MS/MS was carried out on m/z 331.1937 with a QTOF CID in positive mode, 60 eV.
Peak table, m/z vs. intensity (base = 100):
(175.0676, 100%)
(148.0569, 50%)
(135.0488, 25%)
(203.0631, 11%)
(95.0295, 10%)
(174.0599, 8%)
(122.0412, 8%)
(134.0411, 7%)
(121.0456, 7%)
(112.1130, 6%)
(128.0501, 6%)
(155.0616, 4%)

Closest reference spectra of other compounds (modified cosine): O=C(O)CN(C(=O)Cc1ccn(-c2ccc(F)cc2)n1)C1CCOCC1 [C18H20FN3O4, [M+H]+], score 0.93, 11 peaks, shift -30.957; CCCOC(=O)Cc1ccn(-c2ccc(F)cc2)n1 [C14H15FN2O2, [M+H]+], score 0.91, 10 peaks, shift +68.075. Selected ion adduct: [M+H]+. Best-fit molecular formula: C18H23FN4O. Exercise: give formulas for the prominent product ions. 203.0631 C11H8FN2O+, 175.0676 C10H8FN2+, 95.0295 C6H4F+. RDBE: 9. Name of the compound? 1-[3-(1-aminoethyl)piperidin-1-yl]-2-[1-(4-fluorophenyl)-1H-pyrazol-3-yl]ethan-1-one. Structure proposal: CC(N)C1CCCN(C(=O)Cc2ccn(-c3ccc(F)cc3)n2)C1.
